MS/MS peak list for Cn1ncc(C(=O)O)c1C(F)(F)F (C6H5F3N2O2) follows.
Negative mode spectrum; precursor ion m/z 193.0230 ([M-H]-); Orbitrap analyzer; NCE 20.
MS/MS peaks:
MZ = [68.9954,79.0297,129.0267,149.0214,149.0327];
rel_int = [3.7,6.2,7.6,14.6,100.0];
